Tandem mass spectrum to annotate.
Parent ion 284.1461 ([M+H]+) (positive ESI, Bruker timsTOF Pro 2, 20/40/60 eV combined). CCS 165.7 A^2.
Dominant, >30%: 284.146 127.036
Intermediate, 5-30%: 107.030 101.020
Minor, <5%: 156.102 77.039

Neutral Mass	283.1384
Precursor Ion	C15H20F2NO2+
Fragments	156.102 C8H14NO2+, 127.036 C7H5F2+, 107.030 C7H4F+
Formula	C15H19F2NO2
Rdbe	6
Groups	carboxylic acid, tertiary amine, benzene ring, piperidine, aryl fluoride
Name	3-{1-[(2,4-difluorophenyl)methyl]piperidin-4-yl}propanoic acid
Smiles	c1(CN2CCC(CCC(=O)O)CC2)ccc(F)cc1F
